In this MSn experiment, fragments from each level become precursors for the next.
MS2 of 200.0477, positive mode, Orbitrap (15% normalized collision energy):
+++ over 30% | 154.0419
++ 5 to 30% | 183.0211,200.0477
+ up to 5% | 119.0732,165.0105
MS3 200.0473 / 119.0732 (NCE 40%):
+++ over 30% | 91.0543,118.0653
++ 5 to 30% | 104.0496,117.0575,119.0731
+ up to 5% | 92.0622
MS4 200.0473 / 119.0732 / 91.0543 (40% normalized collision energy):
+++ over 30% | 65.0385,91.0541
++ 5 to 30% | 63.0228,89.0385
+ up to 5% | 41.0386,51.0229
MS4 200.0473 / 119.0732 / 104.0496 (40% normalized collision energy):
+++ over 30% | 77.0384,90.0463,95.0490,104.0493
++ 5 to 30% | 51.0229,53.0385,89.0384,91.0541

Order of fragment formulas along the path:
C9H11ClNO2+, minus CH2ClO2 gives C8H9N+, minus CH2N gives C7H7+
C9H11ClNO2+, minus CH2ClO2 gives C8H9N+, minus CH3 gives C7H6N+
Adduct: [M+H]+
Formula: C9H10ClNO2
Class: Amino acids, peptides, and analogues
Smiles: NC(Cc1ccc(Cl)cc1)C(=O)O
Name: Fenclonine
